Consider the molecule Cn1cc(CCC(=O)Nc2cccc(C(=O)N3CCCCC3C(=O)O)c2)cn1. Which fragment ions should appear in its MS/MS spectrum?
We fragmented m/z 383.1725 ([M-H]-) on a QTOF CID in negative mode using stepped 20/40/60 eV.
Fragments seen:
383.173 100 C20H23N4O4-
339.184 21 C19H23N4O2-
337.168 18 C19H21N4O2-
311.189 5 C18H23N4O-
228.115 2 C13H14N3O-
203.120 53 C12H15N2O-
201.104 10 C12H13N2O-
199.088 4 C12H11N2O-
175.124 7 C11H15N2-
159.057 3 C9H7N2O-
135.056 2 C7H7N2O-
92.050 3 C6H6N-
